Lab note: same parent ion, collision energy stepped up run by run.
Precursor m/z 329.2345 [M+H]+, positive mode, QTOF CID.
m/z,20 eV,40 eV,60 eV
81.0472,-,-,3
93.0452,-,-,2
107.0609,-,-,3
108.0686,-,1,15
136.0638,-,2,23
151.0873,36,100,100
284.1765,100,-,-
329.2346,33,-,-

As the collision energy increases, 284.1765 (C17H22N3O+) gives way to 151.0873 (C8H11N2O+) as the dominant ion.
fragments: 284.1765 C17H22N3O+, 151.0873 C8H11N2O+, 136.0638 C7H8N2O+, 108.0686 C6H8N2+
formula: C19H28N4O
smiles: C(C)(C)c1cc(C(=O)NC(C)C(c2ccccc2)N(C)C)nn1C
